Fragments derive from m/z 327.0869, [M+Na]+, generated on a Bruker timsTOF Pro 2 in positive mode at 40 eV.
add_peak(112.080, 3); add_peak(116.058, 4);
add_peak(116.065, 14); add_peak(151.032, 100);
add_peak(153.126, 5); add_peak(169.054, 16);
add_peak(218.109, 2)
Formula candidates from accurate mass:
C11H22F2O3S2 (-0.5 ppm), C16H17ClN2O2 (-0.6 ppm), C9H16F4N4OS (-1.4 ppm), C8H21ClN4O4S (+1.6 ppm); 54 CHNOPSFCl formulas within 10 ppm
Give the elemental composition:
C16H17ClN2O2
What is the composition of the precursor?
C16H17ClN2NaO2+
Can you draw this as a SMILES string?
CC(C)c1cc(C(=O)NC2CCc3cc(Cl)ccc32)no1
Compound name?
N-(5-chloro-2,3-dihydro-1H-inden-1-yl)-5-(propan-2-yl)-1,2-oxazole-3-carboxamide
